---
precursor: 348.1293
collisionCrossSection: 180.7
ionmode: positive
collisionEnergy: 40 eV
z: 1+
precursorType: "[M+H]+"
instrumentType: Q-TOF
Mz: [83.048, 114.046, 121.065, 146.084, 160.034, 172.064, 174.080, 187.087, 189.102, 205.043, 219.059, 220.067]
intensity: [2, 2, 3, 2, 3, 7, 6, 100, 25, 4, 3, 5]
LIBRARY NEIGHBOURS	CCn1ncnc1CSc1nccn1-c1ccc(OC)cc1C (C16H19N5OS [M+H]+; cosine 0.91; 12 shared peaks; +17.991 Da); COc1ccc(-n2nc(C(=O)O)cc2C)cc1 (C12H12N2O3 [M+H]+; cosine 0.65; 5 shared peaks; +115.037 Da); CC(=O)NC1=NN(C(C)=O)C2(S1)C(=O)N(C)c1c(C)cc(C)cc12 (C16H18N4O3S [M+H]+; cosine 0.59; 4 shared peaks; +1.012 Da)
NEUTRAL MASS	347.1216
FORMULA	C16H18FN5OS
FRAGMENTS	205.043 C10H9N2OS+; 189.102 C11H13N2O+; 187.087 C11H11N2O+; 160.034 C5H7FN3S+; 121.065 C8H9O+
SMILES	COc1ccc(-n2ccnc2SCc2ncnn2CCF)c(C)c1
NAME	1-(2-fluoroethyl)-5-({[1-(4-methoxy-2-methylphenyl)-1H-imidazol-2-yl]sulfanyl}methyl)-1H-1,2,4-triazole
